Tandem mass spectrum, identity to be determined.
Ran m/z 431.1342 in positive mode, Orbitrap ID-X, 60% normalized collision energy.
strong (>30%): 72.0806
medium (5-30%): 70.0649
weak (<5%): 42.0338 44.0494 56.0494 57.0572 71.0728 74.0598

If [M+H]+ is correct, the neutral compound is 431.1342 - 1.0073 = 430.1269 Da.
Of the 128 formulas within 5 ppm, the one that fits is C20H22ClF3N2O3 (-0.4 ppm, RDBE 9).
My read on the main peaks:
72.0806 C4H10N+, loss of C16H13ClF3NO3
70.0649 C4H8N+, loss of C16H15ClF3NO3
44.0494 C2H6N+, loss of C18H17ClF3NO3
Fragment-to-structure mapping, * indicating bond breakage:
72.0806 *CCN(C)C
70.0649 *CCN(C)C
Taken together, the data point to CCOc1cccc(OCCN(C)C)c1C(=O)Nc1ccc(Cl)c(C(F)(F)F)c1 (C20H22ClF3N2O3).
